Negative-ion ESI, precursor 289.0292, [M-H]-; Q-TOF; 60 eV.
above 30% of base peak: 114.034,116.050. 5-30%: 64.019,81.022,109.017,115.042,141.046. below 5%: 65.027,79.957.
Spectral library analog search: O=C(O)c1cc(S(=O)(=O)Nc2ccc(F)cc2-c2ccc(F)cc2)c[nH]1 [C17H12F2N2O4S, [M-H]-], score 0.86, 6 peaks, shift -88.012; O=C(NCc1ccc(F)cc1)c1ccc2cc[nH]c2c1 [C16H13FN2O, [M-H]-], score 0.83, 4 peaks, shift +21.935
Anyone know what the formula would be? C13H10N2O4S
What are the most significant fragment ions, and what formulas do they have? 116.050 C8H6N-; 114.034 C8H4N-; 81.022 C4H3NO-
Functional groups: carboxylic acid; aniline nitrogen; sulfonamide; benzene ring; alkyne
Connectivity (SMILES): C#Cc1cccc(NS(=O)(=O)c2c[nH]c(C(=O)O)c2)c1
